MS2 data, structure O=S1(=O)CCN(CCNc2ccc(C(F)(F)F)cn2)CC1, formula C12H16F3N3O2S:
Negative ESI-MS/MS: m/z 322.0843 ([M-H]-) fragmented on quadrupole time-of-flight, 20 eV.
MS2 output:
322.085 (71) "C12H15F3N3O2S-"
286.063 (5)
258.123 (100) "C12H15F3N3-"
230.091 (75) "C10H11F3N3-"
216.075 (13) "C9H9F3N3-"
204.075 (98) "C8H9F3N3-"
161.032 (3) "C6H4F3N2-"
105.001 (3) "C3H5O2S-"
CCS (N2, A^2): 169.2
